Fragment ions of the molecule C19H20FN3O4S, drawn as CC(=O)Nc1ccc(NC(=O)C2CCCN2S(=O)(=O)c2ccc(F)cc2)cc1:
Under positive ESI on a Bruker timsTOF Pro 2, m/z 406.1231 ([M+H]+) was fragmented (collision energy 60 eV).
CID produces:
> 30 %:
95.0293 [C6H4F+]
5–30 %:
75.0229 [C6H3+] / 123.0357 / 158.9917 [C6H4FO2S+]
≤ 5 %:
74.0149
